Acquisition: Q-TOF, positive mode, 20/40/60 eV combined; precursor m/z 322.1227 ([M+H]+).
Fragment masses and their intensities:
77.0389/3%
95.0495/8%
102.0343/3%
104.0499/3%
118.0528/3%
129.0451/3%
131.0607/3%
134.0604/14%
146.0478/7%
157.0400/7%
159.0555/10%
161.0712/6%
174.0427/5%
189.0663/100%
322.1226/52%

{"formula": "C15H19N3O3S", "groups": "ester, alcohol, methoxy, tertiary amine, thioether, pyridine, imidazole", "smiles": "COC(=O)c1cnc2c(CN3CCSCC3CO)cccn12"}
